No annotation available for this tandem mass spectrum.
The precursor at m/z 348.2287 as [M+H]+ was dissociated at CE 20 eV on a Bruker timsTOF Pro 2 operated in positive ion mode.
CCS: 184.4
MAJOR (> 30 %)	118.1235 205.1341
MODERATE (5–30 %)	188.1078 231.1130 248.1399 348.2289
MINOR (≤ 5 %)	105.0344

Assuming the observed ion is [M+H]+, M is 348.2287 - 1.0073 = 347.2214 Da.
19 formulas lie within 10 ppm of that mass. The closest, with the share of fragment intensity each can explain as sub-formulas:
C19H29N3O3 +1.5 ppm, 100%
C17H26FN7 -5.6 ppm, 58%
C15H25N9O +9.3 ppm, 100%
Peak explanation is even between C19H29N3O3 and C15H25N9O. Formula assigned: C19H29N3O3 (+1.5 ppm, RDBE 7).
Product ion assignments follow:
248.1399 C13H18N3O2+, loss of C6H12O
231.1130 C13H15N2O2+, loss of C6H15NO
205.1341 C12H17N2O+, loss of C7H13NO2
188.1078 C12H14NO+, loss of C7H16N2O2
118.1235 C6H16NO+, loss of C13H14N2O2
105.0344 C7H5O+, loss of C12H25N3O2; benzoyl
Thus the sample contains 1-(1-benzoylpiperidin-4-yl)-3-(1-hydroxy-2,3-dimethylbutan-2-yl)urea (C19H29N3O3), drawn as CC(C)C(C)(CO)NC(=O)NC1CCN(C(=O)c2ccccc2)CC1.
